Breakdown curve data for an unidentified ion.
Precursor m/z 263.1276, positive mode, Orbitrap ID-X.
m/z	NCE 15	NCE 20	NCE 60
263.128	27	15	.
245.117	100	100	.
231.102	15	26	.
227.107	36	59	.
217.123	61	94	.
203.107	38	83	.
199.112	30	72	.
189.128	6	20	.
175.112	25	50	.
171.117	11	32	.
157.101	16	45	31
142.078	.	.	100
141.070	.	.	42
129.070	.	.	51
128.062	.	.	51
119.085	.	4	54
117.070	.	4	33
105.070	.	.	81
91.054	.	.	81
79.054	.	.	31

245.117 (C15H17O3+) dominates at low energy and 142.078 (C11H10+) at high energy.
In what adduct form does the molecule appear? [M+H]+
Assign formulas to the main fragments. 245.117 C15H17O3+; 231.102 C14H15O3+; 227.107 C15H15O2+; 217.123 C14H17O2+; 203.107 C13H15O2+; 199.112 C14H15O+; 189.128 C13H17O+; 175.112 C12H15O+
What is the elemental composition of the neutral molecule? C15H18O4
Can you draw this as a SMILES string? O1C(=O)CCC2=C(C)CCC3C(=C)C(=O)OC3C12C
State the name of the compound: Psilostachyin B
